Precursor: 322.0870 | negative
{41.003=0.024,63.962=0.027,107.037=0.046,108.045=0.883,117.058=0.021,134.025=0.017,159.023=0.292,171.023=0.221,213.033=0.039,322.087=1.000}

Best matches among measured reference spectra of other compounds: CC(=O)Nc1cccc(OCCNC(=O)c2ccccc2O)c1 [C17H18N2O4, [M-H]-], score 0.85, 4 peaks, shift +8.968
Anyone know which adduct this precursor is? [M-H]-
How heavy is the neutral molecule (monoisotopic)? 323.0940
Based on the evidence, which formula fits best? C14H17N3O4S
Moieties: amide, phenol, sulfonamide, benzene ring
Connectivity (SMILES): CC1=NS(=O)(=O)NC(C)=C1CCC(=O)Nc1ccc(O)cc1
Which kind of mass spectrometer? Orbitrap ID-X
Energy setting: NCE 20/45/60 merged
